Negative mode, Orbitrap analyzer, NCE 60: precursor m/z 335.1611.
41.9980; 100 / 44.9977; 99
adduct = [M+HCOO]-
formula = C16H22N2O3
fragments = 44.9977 CHO2-; 41.9980 CNO-
diagnostic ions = 41.9980 = cyanate
smiles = CC(C)(C)OC(=O)NC(CO)Cc1c[nH]c2ccccc12
name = Boc-d-tryptophanol
